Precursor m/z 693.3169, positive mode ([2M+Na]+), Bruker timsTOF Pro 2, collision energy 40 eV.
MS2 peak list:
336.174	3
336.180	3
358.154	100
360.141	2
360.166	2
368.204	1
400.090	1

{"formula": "C20H21N3O2", "precursor_ion": "C40H42N6NaO4+", "fragments": "358.154 C20H21N3NaO2+"}
